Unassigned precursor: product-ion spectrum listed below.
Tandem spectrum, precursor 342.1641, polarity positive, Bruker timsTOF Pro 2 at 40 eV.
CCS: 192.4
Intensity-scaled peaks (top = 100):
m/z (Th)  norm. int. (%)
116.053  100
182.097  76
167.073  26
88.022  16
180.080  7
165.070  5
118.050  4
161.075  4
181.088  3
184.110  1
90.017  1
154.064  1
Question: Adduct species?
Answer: [M+H]+
Question: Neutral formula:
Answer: C19H23N3OS
Question: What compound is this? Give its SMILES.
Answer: C(=O)(CN1CCSCC1)N1CC=C(c2c[nH]c3ccccc23)CC1
Question: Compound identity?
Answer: 1-[4-(1H-indol-3-yl)-1,2,3,6-tetrahydropyridin-1-yl]-2-(thiomorpholin-4-yl)ethan-1-one
